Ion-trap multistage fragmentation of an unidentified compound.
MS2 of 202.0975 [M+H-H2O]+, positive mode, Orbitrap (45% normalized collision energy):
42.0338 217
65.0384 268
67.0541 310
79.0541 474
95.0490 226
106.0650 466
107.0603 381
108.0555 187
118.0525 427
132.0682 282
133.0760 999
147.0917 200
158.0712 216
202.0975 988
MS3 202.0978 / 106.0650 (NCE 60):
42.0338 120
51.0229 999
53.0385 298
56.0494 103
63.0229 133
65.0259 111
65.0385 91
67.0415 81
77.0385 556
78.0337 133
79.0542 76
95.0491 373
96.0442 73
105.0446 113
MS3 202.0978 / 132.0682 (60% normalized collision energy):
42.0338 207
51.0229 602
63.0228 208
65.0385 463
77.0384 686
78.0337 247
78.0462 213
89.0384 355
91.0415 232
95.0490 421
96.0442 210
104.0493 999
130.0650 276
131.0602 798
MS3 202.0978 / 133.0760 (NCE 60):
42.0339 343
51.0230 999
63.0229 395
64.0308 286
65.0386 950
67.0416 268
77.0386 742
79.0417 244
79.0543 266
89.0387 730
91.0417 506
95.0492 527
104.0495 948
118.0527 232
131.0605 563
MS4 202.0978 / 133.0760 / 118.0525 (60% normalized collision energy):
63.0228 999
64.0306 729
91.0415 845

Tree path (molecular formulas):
C11H12N3O+, minus C4H4N2O gives C7H8N+
Write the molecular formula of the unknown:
C11H13N3O2
Structure, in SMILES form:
Cc1cc(C(=O)O)c(C)n1-c1cnn(C)c1
